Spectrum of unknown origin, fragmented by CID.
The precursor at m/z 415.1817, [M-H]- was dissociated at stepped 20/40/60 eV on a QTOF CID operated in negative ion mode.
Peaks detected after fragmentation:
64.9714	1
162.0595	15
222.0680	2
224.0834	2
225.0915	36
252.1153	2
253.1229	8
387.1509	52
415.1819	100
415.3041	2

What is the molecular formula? C21H28N4O3S. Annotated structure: Cn1nc(C2CCC2)cc1NC(=O)c1cccc(S(=O)(=O)N2CCCCCC2)c1.
